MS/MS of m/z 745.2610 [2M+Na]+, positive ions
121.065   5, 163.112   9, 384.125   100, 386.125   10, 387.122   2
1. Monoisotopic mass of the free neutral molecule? 361.1348
2. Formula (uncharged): C19H23NO4S
3. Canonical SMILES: CCCOc1ccc(CNC(=O)c2ccccc2S(C)(=O)=O)c(C)c1
4. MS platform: Bruker timsTOF Pro 2
5. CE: 60 eV
6. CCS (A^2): 260.9
